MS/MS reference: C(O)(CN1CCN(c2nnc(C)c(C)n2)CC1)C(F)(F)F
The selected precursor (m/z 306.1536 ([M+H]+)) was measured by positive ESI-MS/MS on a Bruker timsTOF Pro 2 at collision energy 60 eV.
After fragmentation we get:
67.0291; 8
69.0448; 78
74.0403; 34
93.0448; 9
95.0608; 6
108.0562; 26
109.0771; 17
110.0719; 100
113.0215; 7
118.0472; 15
125.0830; 8
136.0887; 14
138.0532; 21
151.0992; 67
156.0640; 32
177.1137; 17
